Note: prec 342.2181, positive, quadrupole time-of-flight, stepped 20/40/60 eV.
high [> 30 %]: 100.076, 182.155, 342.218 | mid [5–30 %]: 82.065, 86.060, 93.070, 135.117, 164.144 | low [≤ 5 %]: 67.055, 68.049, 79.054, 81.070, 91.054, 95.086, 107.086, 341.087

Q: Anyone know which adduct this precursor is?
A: [M+H]+
Q: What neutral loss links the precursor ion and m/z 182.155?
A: C9H8N2O
Q: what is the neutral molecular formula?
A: C20H27N3O2
Q: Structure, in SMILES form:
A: N#Cc1ccccc1NC(=O)CCN1CC(O)CC1C1CCCCC1
